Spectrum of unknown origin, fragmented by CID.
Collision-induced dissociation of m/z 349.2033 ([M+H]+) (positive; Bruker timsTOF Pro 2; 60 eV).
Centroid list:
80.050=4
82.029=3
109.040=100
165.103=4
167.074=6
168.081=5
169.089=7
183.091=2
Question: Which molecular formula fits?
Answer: C21H24N4O
Question: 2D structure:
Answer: Cc1c(C(=O)NC(c2ccccc2)c2ccncc2)cnn1CC(C)C
Question: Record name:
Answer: 5-methyl-1-(2-methylpropyl)-N-[phenyl(pyridin-4-yl)methyl]-1H-pyrazole-4-carboxamide
